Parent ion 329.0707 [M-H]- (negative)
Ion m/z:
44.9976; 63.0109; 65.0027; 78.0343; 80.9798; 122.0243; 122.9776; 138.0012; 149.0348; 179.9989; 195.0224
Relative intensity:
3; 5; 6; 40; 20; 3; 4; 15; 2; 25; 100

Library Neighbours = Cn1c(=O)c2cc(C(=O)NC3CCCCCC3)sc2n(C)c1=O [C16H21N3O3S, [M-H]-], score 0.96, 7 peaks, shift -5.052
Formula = C15H14N4O3S
Fragments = 195.0224 C8H7N2O2S-, 179.9989 C7H4N2O2S-, 78.0343 C5H4N-
Groups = amide, pyridine, thiophene, pyrimidine
Smiles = Cn1c(=O)c2cc(C(=O)NCc3cccnc3)sc2n(C)c1=O
Instrument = Orbitrap ID-X
Collision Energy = NCE 60
